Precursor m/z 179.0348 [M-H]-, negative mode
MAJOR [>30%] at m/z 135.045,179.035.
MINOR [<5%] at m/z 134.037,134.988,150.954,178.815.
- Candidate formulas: C7H10F2OS (+0.2 ppm), C9H8O4 (-1.0 ppm), C4H9ClN4O2 (+3.7 ppm)
- Candidate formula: C9H8O4
- The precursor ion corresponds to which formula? C9H7O4-
- Pathway/superclass/class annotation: Shikimates and Phenylpropanoids > Phenylpropanoids (C6-C3)
- Identity: caffeic acid
- Which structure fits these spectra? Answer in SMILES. O=C(O)C=Cc1ccc(O)c(O)c1
- Taxa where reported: Vitis vinifera, Olea europaea and 433 more
- Which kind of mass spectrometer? Orbitrap ID-X
- Which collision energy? NCE 20
